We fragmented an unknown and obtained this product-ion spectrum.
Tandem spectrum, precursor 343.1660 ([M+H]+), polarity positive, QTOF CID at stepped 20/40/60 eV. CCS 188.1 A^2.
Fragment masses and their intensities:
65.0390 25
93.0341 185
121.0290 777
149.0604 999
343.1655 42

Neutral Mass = 342.1580
Precursor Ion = C19H23N2O4+
Fragments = 149.0604 C9H9O2+, 121.0290 C7H5O2+, 93.0341 C6H5O+
Formula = C19H22N2O4
Rdbe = 10
Smiles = CCOc1ccc(C(=O)N2CCC(NC(=O)c3ccoc3)CC2)cc1
